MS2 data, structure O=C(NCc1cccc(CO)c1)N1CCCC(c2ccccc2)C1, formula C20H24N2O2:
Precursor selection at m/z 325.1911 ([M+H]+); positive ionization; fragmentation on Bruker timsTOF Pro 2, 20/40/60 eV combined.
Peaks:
strong (>30%): 91.0547 [C7H7+] 307.1813 [C20H23N2O+]
medium (5-30%): 77.0396 [C6H5+] 105.0706 [C8H9+] 117.0706 [C9H9+] 121.0652 [C8H9O+] 146.0607 [C9H8NO+] 160.1126 [C11H14N+] 188.1078 [C12H14NO+] 264.1753 290.1544 [C20H20NO+] 325.1920 [C20H25N2O2+]
CCS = 178.3
